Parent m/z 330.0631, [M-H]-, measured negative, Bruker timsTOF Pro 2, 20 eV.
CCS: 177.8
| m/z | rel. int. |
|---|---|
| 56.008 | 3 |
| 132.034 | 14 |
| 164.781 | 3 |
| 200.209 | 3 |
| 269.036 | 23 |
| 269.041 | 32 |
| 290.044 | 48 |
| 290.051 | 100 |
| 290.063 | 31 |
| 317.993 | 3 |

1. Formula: C14H13ClF3N3O
2. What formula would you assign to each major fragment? 290.051 C14H10ClFN3O-
3. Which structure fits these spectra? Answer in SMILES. Cn1cc(CC(=O)NC(c2ccc(Cl)cc2)C(F)(F)F)cn1
